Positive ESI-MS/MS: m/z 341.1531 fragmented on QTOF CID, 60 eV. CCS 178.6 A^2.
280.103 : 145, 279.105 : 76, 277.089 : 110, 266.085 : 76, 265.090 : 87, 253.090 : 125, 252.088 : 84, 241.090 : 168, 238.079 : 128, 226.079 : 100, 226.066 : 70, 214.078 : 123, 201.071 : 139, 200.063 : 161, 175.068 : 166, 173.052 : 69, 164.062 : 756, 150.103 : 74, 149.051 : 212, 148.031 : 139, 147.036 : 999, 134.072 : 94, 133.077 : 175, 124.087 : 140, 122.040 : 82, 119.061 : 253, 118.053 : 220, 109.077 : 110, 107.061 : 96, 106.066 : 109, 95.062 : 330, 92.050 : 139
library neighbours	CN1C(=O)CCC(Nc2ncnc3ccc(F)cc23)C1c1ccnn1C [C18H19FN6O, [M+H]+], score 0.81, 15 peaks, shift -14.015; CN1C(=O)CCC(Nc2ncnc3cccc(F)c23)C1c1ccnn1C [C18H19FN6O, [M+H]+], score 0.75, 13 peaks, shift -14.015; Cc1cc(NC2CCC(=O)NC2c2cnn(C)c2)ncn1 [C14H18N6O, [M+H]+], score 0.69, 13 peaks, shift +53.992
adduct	[M+H]+
formula	C17H17FN6O
fragments	164.062 C8H7FN3+, 149.051 C8H6FN2+, 147.036 C8H4FN2+
smiles	Cn1nccc1C1NC(=O)CCC1Nc1ncnc2ccc(F)cc12
